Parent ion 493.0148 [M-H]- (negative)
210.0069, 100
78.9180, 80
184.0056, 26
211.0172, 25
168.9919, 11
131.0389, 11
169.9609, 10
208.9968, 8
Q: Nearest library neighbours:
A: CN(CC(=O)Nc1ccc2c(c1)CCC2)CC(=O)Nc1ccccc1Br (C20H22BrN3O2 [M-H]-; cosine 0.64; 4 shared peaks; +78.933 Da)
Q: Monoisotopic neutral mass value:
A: 494.0224
Q: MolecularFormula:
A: C20H17BrF2N4O2S
Q: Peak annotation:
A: 169.9609 C6H5BrN-; 78.9180 Br-
Q: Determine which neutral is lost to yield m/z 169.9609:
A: C14H11F2N3O2S
Q: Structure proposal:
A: CN(CC(=O)Nc1nc(-c2ccc(F)c(F)c2)cs1)CC(=O)Nc1ccccc1Br
Q: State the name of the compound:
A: 2-({[(2-bromophenyl)carbamoyl]methyl}(methyl)amino)-N-[4-(3,4-difluorophenyl)-1,3-thiazol-2-yl]acetamide
Q: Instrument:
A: Bruker timsTOF Pro 2
Q: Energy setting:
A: 60 eV
Q: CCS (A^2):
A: 198.3
